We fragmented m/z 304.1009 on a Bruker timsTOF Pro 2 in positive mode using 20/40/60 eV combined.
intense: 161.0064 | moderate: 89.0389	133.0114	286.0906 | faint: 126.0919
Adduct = [M+H]+
Neutral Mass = 303.0929
Formula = C16H17NO3S
Fragments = 286.0906 C16H16NO2S+, 161.0064 C9H5OS+, 133.0114 C8H5S+
Smiles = O=C(O)C(C)CN(C(=O)c1cc2ccccc2s1)C1CC1
